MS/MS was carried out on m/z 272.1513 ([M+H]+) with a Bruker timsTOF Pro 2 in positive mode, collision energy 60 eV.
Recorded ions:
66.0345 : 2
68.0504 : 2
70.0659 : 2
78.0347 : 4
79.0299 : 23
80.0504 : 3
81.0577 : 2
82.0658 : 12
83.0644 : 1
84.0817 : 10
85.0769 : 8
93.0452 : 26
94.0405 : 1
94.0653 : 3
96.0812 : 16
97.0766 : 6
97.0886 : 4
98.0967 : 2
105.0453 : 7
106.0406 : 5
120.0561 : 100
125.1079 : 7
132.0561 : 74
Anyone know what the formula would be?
C14H17N5O
Write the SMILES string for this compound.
C1CN(Cc2cnc3cnccn23)CC(=O)N1C1CC1
Which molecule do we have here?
1-cyclopropyl-4-({imidazo[1,2-a]pyrazin-3-yl}methyl)piperazin-2-one
